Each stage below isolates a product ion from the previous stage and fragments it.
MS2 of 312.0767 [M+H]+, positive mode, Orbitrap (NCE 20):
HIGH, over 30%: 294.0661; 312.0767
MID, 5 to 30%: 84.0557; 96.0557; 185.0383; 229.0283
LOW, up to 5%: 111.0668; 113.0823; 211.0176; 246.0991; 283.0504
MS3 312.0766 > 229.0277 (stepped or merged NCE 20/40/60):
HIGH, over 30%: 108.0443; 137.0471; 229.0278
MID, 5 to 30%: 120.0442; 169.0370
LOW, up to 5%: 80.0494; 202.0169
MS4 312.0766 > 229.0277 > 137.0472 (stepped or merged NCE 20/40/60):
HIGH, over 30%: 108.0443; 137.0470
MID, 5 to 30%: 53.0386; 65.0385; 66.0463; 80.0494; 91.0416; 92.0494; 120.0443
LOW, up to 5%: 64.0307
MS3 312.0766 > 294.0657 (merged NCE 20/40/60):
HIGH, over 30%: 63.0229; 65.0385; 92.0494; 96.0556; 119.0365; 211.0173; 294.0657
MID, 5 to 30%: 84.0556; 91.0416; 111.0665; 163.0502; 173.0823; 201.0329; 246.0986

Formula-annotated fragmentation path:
C11H14N5O4S+ -(C3H5N3)-> C8H9N2O4S+ -(CH2NO2S)-> C7H7NO2+
C11H14N5O4S+ -(H2O)-> C11H12N5O3S+
- Candidate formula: C11H13N5O4S
- Structure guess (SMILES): Cc1ncc(S(=O)(=O)NCc2nncn2C)cc1C(=O)O
